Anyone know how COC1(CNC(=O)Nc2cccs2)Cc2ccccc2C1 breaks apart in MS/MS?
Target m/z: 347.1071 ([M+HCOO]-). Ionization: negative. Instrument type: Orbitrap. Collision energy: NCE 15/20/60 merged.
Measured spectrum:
m/z: 41.9980,44.9977,98.0064,142.0655,170.0604,269.0745,301.1005
INTENSITY: 153,143,146,28,63,302,999
ion: CNO-,-,C4H4NS-,-,C11H8NO-,C15H13N2OS-,C16H17N2O2S-
